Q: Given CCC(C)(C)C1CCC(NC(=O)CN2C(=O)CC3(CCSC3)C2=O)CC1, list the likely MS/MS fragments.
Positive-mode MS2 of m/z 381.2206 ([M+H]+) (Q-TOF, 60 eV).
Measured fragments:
99.0270 100 C5H7S+
110.9910 10 C5H3OS+
113.0425 13 C6H9S+
124.0762 11 C7H10NO+
127.0220 50 C6H7OS+
142.0331 12 C6H8NOS+
156.0487 12 C7H10NOS+
184.0433 31 C8H10NO2S+
